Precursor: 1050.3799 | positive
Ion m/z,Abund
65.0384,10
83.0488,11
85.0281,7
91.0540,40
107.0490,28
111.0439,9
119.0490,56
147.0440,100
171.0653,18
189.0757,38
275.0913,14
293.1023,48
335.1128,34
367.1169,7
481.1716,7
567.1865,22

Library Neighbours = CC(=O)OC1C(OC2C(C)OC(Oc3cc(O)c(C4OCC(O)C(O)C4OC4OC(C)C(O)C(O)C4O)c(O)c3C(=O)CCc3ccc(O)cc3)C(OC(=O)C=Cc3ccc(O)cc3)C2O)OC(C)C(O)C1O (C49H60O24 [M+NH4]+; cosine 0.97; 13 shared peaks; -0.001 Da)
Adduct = [M+NH4]+
Neutral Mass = 1032.3475
Formula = C49H60O24
Fragments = 189.0757 C8H13O5+; 147.0440 C9H7O2+; 119.0490 C8H7O+; 107.0490 C7H7O+; 91.0540 C7H7+
Diagnostic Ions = 147.0440 = coumaroyl acylium, 107.0490 = hydroxybenzyl, 91.0540 = benzyl/tropylium
Class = Organooxygen compounds / Carbohydrates and carbohydrate conjugates
Smiles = CC(=O)OC1C(C)OC(OC2C(C)OC(OC3C(C)OC(c4c(O)cc(OC5OC(CO)C(O)C5O)c(C(=O)CCc5ccc(O)cc5)c4O)C(O)C3O)C(O)C2OC(=O)C=Cc2ccc(O)cc2)C(O)C1O
Instrument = Orbitrap ID-X
Collision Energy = merged NCE 15/20/60
